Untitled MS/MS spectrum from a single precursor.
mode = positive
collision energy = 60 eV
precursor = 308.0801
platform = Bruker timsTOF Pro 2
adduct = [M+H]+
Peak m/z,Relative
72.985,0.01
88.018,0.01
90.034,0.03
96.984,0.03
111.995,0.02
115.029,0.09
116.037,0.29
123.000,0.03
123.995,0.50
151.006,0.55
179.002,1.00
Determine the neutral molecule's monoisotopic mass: 307.0724. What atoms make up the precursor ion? C14H15ClN3O3+. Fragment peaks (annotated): 179.002 C8H4ClN2O+; 151.006 C7H4ClN2+; 116.037 C7H4N2+; 115.029 C7H3N2+; 90.034 C6H4N+. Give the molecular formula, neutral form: C14H14ClN3O3. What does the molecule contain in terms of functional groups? carboxylic acid; amide; pyridine; piperidine; pyrazole; aryl chloride. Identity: 1-{4-chloropyrazolo[1,5-a]pyridine-3-carbonyl}piperidine-3-carboxylic acid. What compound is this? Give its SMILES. O=C(O)C1CCCN(C(=O)c2cnn3cccc(Cl)c23)C1.
